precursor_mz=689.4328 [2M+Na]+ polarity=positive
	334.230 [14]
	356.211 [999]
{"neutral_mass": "333.2216", "formula": "C19H28FN3O", "rdbe": "7", "instrument": "Bruker timsTOF Pro 2", "collision_energy": "40 eV", "ccs": "260.6"}
